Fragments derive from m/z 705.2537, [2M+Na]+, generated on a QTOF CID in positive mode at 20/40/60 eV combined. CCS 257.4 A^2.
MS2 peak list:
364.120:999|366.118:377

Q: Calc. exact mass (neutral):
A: 341.1306
Q: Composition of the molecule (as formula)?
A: C16H21ClFN3O2
